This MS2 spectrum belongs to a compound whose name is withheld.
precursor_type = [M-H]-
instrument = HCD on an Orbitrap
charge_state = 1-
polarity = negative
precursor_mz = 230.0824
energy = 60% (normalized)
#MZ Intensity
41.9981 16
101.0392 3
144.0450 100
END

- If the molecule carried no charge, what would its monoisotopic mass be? 231.0895
- Formula, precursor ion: C13H12NO3-
- Product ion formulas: 144.0450 C9H6NO-; 41.9981 CNO-
- m/z 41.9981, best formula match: CNO-
- Fragment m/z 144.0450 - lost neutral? C4H6O2
- Do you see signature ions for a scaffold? 41.9981 = cyanate
- Formula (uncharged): C13H13NO3
- Hydrogen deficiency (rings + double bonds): 8
- Identify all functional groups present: carboxylic acid, benzene ring, pyridine
- Deduced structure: CC(C)n1cc(C(=O)O)c2ccccc2c1=O
